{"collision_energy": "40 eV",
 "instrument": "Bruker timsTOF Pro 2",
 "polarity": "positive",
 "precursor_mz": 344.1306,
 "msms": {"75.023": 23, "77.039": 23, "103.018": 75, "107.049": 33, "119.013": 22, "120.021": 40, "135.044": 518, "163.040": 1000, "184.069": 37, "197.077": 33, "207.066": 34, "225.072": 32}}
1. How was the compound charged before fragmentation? [M+H]+
2. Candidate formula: C19H18FNO4
3. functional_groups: ester, amide, methoxy, benzene ring, morpholine, aryl fluoride
4. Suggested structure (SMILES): COC(=O)c1cccc(C(=O)N2CCOC(c3ccccc3F)C2)c1
5. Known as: methyl 3-[2-(2-fluorophenyl)morpholine-4-carbonyl]benzoate
